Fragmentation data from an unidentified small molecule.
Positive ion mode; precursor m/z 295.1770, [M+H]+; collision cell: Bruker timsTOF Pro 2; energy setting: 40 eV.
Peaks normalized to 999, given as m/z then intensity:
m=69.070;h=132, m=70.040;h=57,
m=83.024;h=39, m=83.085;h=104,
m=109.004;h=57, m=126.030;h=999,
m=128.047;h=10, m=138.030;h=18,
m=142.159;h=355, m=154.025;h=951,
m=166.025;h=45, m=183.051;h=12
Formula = C14H22N4O3
Smiles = CC(C)CC1CCCCN1C(=O)c1[nH]c(=O)[nH]c(=O)c1N
Name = 5-amino-6-[2-(2-methylpropyl)piperidine-1-carbonyl]-1,2,3,4-tetrahydropyrimidine-2,4-dione
